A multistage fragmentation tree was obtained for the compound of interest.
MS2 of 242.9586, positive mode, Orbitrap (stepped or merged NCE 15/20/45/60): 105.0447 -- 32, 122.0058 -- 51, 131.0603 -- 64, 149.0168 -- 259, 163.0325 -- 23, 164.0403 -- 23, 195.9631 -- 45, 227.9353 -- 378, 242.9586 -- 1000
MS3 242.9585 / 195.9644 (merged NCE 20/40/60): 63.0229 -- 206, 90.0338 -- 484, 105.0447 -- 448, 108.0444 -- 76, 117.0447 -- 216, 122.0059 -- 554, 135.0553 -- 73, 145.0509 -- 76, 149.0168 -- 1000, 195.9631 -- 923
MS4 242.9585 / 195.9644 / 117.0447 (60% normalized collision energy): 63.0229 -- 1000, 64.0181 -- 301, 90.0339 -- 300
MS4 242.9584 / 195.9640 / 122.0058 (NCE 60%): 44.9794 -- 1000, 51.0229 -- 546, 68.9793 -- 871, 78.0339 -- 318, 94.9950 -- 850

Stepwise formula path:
C8H8BrN2S+, minus CH3S gives C7H5BrN2+, minus Br gives C7H5N2+
1. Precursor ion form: [M+H]+
2. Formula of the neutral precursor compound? C8H7BrN2S
3. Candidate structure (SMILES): CSc1nc2ccc(Br)cc2[nH]1
